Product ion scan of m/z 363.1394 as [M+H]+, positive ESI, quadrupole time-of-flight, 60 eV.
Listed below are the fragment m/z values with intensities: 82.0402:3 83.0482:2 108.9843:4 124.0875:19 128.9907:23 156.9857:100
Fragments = 156.9857 C7H3ClFO+; 128.9907 C6H3ClF+; 124.0875 C6H10N3+; 108.9843 C6H2Cl+; 82.0402 C3H4N3+
Formula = C18H20ClFN4O
Smiles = O=C(c1ccc(F)cc1Cl)N1CCCCC1c1nnc2n1CCCC2
